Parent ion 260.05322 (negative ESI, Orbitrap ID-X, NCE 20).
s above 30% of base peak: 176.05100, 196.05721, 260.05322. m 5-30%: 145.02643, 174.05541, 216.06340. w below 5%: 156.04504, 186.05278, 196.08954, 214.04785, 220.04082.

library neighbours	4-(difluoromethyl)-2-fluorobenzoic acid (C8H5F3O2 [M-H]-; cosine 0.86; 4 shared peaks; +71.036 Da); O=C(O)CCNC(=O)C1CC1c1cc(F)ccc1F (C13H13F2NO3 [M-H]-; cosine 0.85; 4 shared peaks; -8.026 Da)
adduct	[M-H]-
candidate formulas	C6H11ClF3N5O (+0.3 ppm), C11H10F3NO3 (-3.0 ppm), C6H16FN3O3S2 (-4.7 ppm); 17 CHNOPSFCl formulas within 5 ppm
formula	C11H10F3NO3
neutral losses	CO2 (carbon dioxide) to 216.06340
smiles	CN(CC(=O)O)C(=O)c1cccc(C(F)(F)F)c1
